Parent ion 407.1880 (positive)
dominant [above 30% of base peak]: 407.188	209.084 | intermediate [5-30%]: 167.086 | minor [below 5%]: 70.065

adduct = [M+H]+
formula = C25H27ClN2O
fragments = 209.084 C11H14ClN2+; 167.086 C13H11+
class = Benzenoids > Benzene and substituted derivatives > Diphenylmethanes
smiles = OC(CN1CCN(c2cccc(Cl)c2)CC1)C(c1ccccc1)c1ccccc1
instrument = Orbitrap ID-X
collision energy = NCE 20
